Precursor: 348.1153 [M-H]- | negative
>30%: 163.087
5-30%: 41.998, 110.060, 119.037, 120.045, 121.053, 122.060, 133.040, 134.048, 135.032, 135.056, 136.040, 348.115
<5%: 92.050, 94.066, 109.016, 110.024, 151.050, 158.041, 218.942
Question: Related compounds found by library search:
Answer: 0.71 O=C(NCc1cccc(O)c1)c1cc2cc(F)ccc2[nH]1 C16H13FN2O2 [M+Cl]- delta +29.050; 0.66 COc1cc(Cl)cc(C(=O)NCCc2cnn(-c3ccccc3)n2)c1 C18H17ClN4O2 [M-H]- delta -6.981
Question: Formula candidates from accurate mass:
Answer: C21H20NO2P (-1.7 ppm), C17H17F2N3O3 (-3.5 ppm), C16H25Cl2NO3 (+4.1 ppm), C15H19N5O3S (+4.9 ppm); 43 CHNOPSFCl formulas within 5 ppm
Question: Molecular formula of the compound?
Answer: C17H17F2N3O3
Question: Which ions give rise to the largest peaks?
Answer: 163.087 C9H11N2O-; 136.040 C7H6NO2-; 135.056 C7H7N2O-; 135.032 C7H5NO2-; 122.060 C7H8NO-; 120.045 C7H6NO-; 110.060 C6H8NO-; 41.998 CNO-
Question: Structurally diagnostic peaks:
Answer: 41.998 = cyanate
Question: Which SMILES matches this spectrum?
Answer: CC(C(=O)Nc1cccc(OC(F)F)c1)n1nc2c(cc1=O)CCC2
Question: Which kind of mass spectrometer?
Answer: Orbitrap ID-X
Question: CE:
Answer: 30% (normalized)
